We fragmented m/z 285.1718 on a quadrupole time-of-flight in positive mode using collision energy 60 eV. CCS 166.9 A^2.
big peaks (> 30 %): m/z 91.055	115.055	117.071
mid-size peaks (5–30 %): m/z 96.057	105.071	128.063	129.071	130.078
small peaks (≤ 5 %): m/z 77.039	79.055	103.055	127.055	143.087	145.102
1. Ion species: [M+H]+
2. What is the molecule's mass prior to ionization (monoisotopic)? 284.1637
3. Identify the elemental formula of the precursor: C16H21N4O+
4. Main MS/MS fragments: 130.078 C10H10+, 117.071 C9H9+, 115.055 C9H7+, 105.071 C8H9+, 91.055 C7H7+
5. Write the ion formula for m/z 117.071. C9H9+
6. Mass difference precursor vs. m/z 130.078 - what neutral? C6H11N4O
7. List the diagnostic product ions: 77.039 = phenyl
8. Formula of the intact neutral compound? C16H20N4O
9. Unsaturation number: 9
10. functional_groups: amide, benzene ring
11. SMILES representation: Cc1ccccc1C1(C(=O)NC(C)c2nc[nH]n2)CCC1
